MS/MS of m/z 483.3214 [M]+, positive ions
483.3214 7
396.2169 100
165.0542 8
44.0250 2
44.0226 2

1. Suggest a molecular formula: C29H43N2O4+
2. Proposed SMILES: CCCCCCCCOc1ccccc1C(=O)Nc1ccc(C(=O)OCC[N+](C)(CC)CC)cc1
3. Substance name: Otilonium
4. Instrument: Orbitrap ID-X
5. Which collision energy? NCE 30
